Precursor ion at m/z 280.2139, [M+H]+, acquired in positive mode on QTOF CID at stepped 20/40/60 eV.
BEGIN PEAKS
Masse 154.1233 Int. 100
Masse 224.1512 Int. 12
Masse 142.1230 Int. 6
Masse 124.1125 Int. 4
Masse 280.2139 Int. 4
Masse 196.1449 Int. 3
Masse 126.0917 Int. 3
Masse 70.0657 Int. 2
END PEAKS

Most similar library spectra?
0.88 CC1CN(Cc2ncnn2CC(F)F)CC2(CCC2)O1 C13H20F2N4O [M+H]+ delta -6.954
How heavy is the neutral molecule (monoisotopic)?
279.2059
Suggest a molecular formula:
C14H25N5O
Detected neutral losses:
C4H8 (butene) to 224.1512
Give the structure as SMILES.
CC1CN(Cc2nnnn2C(C)(C)C)CC2(CCC2)O1
So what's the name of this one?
8-[(1-tert-butyl-1H-1,2,3,4-tetrazol-5-yl)methyl]-6-methyl-5-oxa-8-azaspiro[3.5]nonane
